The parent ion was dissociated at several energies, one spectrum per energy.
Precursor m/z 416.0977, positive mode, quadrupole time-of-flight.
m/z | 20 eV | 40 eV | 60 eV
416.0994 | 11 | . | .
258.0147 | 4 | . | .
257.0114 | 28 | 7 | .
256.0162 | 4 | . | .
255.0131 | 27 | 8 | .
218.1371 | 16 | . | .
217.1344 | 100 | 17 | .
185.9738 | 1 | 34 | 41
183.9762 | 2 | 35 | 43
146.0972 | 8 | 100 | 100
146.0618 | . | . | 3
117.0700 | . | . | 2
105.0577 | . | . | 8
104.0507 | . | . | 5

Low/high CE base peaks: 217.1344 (C13H17N2O+) / 146.0972 (C10H12N+).
adduct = [M+H]+
fragments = 255.0131 C10H12BrN2O+; 217.1344 C13H17N2O+; 183.9762 C7H7BrN+; 146.0972 C10H12N+
formula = C20H22BrN3O2
smiles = CN(CC(=O)Nc1ccc2c(c1)CCC2)CC(=O)Nc1ccccc1Br
